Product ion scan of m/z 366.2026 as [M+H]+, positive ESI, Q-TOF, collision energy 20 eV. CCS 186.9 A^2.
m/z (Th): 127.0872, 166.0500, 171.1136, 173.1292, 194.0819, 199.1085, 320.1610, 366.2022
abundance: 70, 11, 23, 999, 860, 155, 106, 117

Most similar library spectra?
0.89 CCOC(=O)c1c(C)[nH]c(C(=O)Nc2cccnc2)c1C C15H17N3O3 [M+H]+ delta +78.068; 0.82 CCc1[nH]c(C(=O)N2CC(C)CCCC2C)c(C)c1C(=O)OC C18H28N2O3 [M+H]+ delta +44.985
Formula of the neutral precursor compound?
C18H27N3O5
What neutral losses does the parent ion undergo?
C2H6O (ethanol) to 320.1610
Annotated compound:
ethyl 4-[4-(ethoxycarbonyl)-3,5-dimethyl-1H-pyrrole-2-carbonyl]-1,4-diazepane-1-carboxylate
Output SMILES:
c1(C)[nH]c(C(=O)N2CCCN(C(=O)OCC)CC2)c(C)c1C(=O)OCC
